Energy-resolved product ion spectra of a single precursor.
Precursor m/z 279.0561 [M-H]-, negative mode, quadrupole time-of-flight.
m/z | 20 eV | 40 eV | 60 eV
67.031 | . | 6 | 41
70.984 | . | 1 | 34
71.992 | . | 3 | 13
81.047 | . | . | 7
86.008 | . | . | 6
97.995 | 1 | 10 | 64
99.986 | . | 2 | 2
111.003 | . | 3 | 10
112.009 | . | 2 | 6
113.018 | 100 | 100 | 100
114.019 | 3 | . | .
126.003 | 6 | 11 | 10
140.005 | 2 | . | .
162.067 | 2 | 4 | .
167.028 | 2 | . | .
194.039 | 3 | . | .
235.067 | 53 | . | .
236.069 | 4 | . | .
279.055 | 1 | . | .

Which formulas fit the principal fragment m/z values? 235.067 C10H11N4OS-; 126.003 C5H4NOS-; 113.018 C4H5N2S-; 67.031 C3H3N2-. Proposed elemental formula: C11H12N4O3S. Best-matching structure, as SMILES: CC(C(=O)NCc1nc(C(=O)O)cs1)n1cccn1.
